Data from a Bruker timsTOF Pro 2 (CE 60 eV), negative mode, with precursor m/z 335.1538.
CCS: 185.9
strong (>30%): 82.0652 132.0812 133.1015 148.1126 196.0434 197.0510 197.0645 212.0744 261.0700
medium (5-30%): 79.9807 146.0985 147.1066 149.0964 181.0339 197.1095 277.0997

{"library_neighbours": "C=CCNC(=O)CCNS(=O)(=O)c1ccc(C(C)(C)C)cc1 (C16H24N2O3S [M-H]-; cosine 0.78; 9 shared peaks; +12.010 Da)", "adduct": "[M-H]-", "candidate_formulas": "C11H25ClN8S (-0.2 ppm), C15H28O6S (+1.2 ppm), C16H24N4O2S (-2.7 ppm); 43 CHNOPSFCl formulas within 10 ppm", "formula": "C16H24N4O2S", "smiles": "CCn1nnc(C)c1CNS(=O)(=O)c1ccc(C(C)(C)C)cc1"}
